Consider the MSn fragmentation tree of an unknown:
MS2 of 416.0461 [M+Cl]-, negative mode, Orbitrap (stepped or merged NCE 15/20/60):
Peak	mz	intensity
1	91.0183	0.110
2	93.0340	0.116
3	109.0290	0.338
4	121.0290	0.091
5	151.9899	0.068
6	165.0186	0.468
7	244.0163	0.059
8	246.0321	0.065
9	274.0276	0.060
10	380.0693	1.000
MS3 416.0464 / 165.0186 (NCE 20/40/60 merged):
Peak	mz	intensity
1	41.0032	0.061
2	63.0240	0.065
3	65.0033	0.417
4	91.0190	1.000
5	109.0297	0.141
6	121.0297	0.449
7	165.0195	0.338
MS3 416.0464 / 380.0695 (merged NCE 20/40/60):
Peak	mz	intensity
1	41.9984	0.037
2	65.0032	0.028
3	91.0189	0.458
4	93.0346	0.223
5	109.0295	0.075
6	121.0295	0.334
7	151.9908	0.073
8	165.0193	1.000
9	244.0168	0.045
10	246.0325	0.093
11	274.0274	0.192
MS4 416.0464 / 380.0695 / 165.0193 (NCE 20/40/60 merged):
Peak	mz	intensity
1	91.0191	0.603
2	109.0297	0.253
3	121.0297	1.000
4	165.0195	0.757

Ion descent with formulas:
C21H16Cl2NO4-, minus ClH gives C21H15ClNO4-
Q: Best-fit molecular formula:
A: C21H16ClNO4
Q: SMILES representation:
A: O=C(Nc1ccc(Cl)cc1C(O)c1ccccc1)c1ccc2c(c1)OCO2
Q: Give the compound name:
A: N-{4-chloro-2-[hydroxy(phenyl)methyl]phenyl}-1,3-benzodioxole-5-carboxamide
